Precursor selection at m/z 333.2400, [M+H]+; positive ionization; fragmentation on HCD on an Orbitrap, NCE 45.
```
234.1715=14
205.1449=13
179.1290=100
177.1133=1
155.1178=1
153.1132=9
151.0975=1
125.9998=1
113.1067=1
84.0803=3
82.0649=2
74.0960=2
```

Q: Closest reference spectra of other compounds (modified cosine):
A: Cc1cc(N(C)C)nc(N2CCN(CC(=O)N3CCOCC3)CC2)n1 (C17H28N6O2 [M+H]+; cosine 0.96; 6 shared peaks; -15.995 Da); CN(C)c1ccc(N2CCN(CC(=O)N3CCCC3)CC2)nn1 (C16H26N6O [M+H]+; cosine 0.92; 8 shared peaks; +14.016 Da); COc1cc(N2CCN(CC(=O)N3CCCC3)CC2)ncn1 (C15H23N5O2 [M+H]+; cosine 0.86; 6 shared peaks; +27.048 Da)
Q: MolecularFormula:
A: C17H28N6O
Q: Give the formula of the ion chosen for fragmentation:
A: C17H29N6O+
Q: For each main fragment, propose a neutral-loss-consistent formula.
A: 234.1715 C12H20N5+, 205.1449 C11H17N4+, 179.1290 C9H15N4+, 153.1132 C7H13N4+, 84.0803 C5H10N+
Q: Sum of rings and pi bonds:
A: 7
Q: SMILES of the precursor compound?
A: CCNc1cc(C)nc(N2CCN(CC(=O)N3CCCC3)CC2)n1
